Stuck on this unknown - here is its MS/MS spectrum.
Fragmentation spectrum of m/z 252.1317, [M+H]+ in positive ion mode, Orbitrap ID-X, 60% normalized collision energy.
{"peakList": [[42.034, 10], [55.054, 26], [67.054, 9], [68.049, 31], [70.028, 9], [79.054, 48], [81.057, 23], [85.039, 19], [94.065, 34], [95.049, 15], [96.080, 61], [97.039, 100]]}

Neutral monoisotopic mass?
251.1245
What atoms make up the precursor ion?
C10H17F3N3O+
Which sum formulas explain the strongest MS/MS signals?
97.039 C4H5N2O+; 96.080 C6H10N+; 79.054 C6H7+
Give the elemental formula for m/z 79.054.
C6H7+
Anyone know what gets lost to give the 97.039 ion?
C6H12F3N
What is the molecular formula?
C10H16F3N3O
Ring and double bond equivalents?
3
Key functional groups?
primary amine, urea, pyrrolidine, trifluoromethyl
Please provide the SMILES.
NC12CCC1CN(C(=O)NCCC(F)(F)F)C2
What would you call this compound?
rac-(1R,5S)-1-amino-N-(3,3,3-trifluoropropyl)-3-azabicyclo[3.2.0]heptane-3-carboxamide
